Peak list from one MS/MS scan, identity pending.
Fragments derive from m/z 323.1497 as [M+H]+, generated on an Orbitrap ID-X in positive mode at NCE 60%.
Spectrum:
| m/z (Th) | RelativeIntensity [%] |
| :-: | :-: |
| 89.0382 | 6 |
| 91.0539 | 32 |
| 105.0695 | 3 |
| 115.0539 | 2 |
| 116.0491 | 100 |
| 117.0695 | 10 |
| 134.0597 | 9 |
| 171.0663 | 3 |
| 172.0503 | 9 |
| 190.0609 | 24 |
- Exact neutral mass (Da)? 322.1430
- Label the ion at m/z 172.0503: C9H6N3O+
- Marker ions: 91.0539 = benzyl/tropylium
- So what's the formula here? C18H18N4O2
- Contained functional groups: amide; alcohol; benzene ring; pyridine; pyrazole
- What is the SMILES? O=C(NC(CO)Cc1ccccc1)c1cc(-c2ccccn2)n[nH]1
